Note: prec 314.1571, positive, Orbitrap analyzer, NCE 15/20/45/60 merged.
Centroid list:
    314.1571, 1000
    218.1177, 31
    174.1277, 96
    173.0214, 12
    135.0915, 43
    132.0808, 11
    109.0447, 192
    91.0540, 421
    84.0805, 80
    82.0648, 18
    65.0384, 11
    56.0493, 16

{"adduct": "[M+H]+", "formula": "C19H23NOS", "groups": "tertiary amine, thioether, benzene ring, piperidine", "smiles": "CSc1ccc(OC2CCN(Cc3ccccc3)CC2)cc1"}
